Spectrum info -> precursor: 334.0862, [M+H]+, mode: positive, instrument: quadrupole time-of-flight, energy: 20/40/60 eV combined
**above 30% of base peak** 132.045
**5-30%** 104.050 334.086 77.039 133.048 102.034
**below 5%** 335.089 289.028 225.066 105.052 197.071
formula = C15H15N3O4S
smiles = CN(C)S(=O)(=O)c1ccc(=O)n(Cc2nc3ccccc3o2)c1
